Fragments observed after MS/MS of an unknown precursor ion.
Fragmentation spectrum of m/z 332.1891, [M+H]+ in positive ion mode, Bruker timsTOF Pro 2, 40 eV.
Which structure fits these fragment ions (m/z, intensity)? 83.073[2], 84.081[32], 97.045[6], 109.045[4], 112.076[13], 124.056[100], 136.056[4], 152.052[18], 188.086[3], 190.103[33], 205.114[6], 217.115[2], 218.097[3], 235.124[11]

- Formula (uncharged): C17H22FN5O
- Molecular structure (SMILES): Cc1nc(C)n(CC2CCCN2C(C(N)=O)c2ccc(F)cc2)n1
